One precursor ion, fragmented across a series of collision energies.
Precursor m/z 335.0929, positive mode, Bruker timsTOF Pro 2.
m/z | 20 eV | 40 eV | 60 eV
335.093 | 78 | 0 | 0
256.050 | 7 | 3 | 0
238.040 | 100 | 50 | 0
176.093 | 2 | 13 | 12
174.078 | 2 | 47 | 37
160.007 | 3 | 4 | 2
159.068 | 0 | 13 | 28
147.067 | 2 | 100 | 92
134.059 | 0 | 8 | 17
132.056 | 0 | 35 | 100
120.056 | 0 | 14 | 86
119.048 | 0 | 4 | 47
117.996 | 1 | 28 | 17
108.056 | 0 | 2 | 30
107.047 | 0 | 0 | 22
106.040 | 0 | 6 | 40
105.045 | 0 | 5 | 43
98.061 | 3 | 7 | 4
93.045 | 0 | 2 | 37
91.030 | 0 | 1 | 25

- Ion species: [M+H]+
- Deduce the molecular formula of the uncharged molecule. C13H14N6O3S
- Top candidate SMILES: c1(NS(=O)(=O)c2c(C)noc2C)nccc(-c2cnn(C)c2)n1
